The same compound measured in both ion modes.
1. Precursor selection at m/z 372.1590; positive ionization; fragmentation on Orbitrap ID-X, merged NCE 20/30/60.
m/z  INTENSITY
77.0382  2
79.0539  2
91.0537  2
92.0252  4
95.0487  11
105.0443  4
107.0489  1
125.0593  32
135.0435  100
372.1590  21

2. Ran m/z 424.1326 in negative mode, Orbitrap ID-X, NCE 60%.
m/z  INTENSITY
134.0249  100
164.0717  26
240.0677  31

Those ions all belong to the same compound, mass 389.1623 from 372.1590 as [M+H-H2O]+; 389.1632 from 424.1326 as [M+Cl]-.
- Neutral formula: C24H23NO4
- Annotate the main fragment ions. from the [M+H-H2O]+ precursor, 135.0435 C8H7O2+, 95.0487 C6H7O+, 92.0252 C6H4O+
- Structural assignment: C(CC)(Oc1cccc(NC(=O)c2cccc(OC)c2)c1)C(=O)c1ccccc1
